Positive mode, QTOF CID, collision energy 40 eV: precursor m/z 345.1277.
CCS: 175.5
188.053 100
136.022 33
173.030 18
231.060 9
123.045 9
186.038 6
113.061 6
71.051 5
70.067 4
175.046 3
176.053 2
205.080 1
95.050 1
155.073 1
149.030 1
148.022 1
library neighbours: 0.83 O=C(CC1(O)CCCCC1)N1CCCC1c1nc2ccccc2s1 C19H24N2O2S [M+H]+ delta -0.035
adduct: [M+H]+
formula: C18H20N2O3S
smiles: C1CC1(CC(=O)O)CC(=O)N1CCCC1c1nc2ccccc2s1
